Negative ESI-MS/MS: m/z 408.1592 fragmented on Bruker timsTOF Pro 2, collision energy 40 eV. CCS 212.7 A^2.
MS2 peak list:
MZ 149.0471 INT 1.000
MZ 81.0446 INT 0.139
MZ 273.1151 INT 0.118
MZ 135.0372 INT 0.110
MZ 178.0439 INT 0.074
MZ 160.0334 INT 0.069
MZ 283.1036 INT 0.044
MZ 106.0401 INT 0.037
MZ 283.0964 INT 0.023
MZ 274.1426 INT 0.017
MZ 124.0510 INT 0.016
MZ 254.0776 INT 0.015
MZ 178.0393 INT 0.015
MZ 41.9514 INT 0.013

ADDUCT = [M-H]-
FORMULA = C20H20FN7O2
GROUPS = amide, benzene ring, imidazole, pyrazole, aryl fluoride
SMILES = Cn1cc(-c2nc(C3CCCCCN3C(=O)c3cc(F)cc4[nH]cnc34)no2)cn1
